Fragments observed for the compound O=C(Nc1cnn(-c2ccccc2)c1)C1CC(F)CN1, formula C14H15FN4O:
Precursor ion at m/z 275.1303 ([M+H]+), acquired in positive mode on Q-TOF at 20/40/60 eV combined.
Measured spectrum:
m=88.056;h=100 m=160.087;h=71 m=275.131;h=27 m=68.050;h=25 m=106.066;h=12 m=133.076;h=7 m=116.050;h=6 m=143.061;h=6 m=188.082;h=6 m=77.039;h=3
Ion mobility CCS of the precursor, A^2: 168.8
